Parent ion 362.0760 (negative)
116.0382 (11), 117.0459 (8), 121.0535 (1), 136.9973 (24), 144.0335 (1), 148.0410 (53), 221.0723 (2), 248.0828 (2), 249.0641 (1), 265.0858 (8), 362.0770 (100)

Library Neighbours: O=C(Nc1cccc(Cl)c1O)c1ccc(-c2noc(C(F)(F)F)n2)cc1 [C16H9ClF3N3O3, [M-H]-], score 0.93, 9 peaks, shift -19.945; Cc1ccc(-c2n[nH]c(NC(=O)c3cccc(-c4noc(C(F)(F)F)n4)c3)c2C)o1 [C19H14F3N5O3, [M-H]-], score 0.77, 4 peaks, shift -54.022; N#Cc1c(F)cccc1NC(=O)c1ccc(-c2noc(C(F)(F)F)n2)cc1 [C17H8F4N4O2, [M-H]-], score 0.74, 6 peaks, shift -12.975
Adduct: [M-H]-
Neutral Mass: 363.0831
Formula: C17H12F3N3O3
Precursor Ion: C17H11F3N3O3-
Fragments: 136.9973 C3F3N2O-, 117.0459 C7H5N2-, 116.0382 C7H4N2-
Smiles: Cc1ccc(O)c(NC(=O)c2ccc(-c3noc(C(F)(F)F)n3)cc2)c1
Name: N-(2-hydroxy-5-methylphenyl)-4-[5-(trifluoromethyl)-1,2,4-oxadiazol-3-yl]benzamide
Instrument: Bruker timsTOF Pro 2
Collision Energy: stepped 20/40/60 eV
Ccs: 183.5
